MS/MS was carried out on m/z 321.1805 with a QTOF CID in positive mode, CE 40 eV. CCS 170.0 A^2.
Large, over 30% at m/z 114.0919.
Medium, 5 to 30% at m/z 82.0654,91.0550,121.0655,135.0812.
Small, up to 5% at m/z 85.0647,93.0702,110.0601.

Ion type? [M+H]+
Formulas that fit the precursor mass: C15H26F2N2OS (-0.5 ppm), C17H24N2O4 (-1.2 ppm), C18H20N6 (-5.4 ppm); 27 CHNOPSFCl formulas within 10 ppm
Top-ranked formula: C17H24N2O4
Which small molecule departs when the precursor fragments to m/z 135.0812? C8H14N2O3
Count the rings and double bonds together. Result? 7
Output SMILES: C1(COC)(C(N)=O)CCCN1C(=O)CCc1ccccc1OC
Compound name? 2-(methoxymethyl)-1-[3-(2-methoxyphenyl)propanoyl]pyrrolidine-2-carboxamide
